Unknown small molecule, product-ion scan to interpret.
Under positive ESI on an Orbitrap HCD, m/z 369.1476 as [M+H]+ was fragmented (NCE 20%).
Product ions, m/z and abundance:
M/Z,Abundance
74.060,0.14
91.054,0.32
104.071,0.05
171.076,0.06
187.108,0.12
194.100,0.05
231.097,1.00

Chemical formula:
C17H24N2O5S
Deduced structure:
COC(=O)C(C)NC(=O)C(CCSC)NC(=O)OCc1ccccc1
